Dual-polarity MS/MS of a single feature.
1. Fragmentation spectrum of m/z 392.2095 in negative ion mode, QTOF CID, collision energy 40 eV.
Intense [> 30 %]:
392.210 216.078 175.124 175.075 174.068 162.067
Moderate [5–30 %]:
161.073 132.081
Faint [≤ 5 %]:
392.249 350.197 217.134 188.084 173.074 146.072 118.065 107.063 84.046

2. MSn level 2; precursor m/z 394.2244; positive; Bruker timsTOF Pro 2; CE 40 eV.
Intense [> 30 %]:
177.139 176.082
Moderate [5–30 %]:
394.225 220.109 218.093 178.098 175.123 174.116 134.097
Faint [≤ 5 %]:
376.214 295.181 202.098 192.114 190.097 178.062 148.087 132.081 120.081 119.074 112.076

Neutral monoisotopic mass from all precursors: 393.2168 from 392.2095 as [M-H]-, 393.2171 from 394.2244 as [M+H]+.
formula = C22H27N5O2
fragments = from the [M+H]+ precursor, 220.109 C11H14N3O2+, 218.093 C11H12N3O2+, 177.139 C11H17N2+, 176.082 C9H10N3O+, 134.097 C9H12N+
smiles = Cc1ccccc1N1CCN(C(=O)CCc2c(C)nc3cc(O)nn3c2C)CC1
